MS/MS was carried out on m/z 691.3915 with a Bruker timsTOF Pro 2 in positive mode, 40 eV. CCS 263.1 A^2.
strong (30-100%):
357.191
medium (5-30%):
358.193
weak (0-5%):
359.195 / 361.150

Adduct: [2M+Na]+
Neutral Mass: 334.2005
Formula: C17H26N4O3
Rdbe: 7
